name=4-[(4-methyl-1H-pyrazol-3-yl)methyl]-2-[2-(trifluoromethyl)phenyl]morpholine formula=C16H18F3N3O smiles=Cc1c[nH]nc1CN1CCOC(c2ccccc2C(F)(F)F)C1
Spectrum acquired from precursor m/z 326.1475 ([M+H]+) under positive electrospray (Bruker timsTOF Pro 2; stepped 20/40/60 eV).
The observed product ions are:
[(95.061, 999), (326.148, 812), (232.095, 321), (148.056, 158), (192.082, 71), (68.050, 45), (265.095, 40), (168.062, 33), (128.050, 29), (138.103, 21)]
CCS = 170.3
